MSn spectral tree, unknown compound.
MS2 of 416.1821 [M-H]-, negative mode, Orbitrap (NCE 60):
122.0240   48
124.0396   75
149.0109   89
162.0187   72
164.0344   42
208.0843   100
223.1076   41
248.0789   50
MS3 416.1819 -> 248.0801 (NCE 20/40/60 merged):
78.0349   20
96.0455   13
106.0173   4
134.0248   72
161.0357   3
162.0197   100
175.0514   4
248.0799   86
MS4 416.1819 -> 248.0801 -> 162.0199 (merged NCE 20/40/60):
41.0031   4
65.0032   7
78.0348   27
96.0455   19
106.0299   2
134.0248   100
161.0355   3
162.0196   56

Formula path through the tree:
C21H26N3O6- -(C9H14NO2)-> C12H12N2O4- -(C4H8NO)-> C8H4NO3-
{"formula": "C21H27N3O6", "smiles": "COc1ccc(NC(=O)Cn2cc(OC)c(=O)cc2CN2CCOCC2)cc1OC"}
